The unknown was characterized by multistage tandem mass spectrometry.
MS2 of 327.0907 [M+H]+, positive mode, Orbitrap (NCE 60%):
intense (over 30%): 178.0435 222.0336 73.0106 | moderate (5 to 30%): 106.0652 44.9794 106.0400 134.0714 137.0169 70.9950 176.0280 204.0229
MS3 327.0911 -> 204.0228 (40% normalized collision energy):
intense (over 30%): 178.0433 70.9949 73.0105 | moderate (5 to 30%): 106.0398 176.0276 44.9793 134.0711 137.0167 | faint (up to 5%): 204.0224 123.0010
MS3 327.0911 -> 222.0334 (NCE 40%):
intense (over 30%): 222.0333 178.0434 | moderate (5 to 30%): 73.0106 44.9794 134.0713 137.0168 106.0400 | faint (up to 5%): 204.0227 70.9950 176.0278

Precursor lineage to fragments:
C16H15N4O2S+ -(C7H9NO)-> C9H6N3OS+
C16H15N4O2S+ -(C7H7N)-> C9H8N3O2S+
Formula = C16H14N4O2S
Smiles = Cc1nc(-c2ncccn2)sc1C(=O)OC(C)c1ccncc1
